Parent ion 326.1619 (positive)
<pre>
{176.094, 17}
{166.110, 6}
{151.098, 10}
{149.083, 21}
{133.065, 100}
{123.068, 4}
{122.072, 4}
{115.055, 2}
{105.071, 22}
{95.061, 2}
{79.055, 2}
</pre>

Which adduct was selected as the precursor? [M+H]+
Formula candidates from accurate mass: C17H19N5O2 (+2.3 ppm), C15H24N3O3P (-2.8 ppm), C17H27NOS2 (+3.7 ppm), C12H19F4N5O (+6.3 ppm); 31 CHNOPSFCl formulas within 10 ppm
What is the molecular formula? C17H19N5O2
Output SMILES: CCc1nn(C)c2n[nH]c(NC(=O)C3CCc4cccc(O)c43)c12
Which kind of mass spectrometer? Bruker timsTOF Pro 2
Energy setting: 40 eV
CCS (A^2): 180.1
